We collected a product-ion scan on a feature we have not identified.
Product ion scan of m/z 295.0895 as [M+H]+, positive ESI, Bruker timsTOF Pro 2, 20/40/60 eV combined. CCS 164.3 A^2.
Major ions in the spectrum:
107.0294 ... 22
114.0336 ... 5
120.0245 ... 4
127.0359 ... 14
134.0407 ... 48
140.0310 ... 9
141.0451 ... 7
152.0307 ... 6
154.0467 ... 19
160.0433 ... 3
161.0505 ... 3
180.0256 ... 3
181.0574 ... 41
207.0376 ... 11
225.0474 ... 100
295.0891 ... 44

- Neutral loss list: C4H8O2 (C4H8O2) to 207.0376
- Molecular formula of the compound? C14H12F2N2O3
- Give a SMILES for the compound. Fc1cccc(F)c1-c1n[nH]cc1C(=O)OC1CCOC1
